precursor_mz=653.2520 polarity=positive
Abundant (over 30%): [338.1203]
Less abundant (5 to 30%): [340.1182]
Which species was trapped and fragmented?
[2M+Na]+
Which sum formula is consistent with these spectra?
C15H22FNO3S
Instrument:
Bruker timsTOF Pro 2
Energy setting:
20 eV
CCS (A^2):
254.8
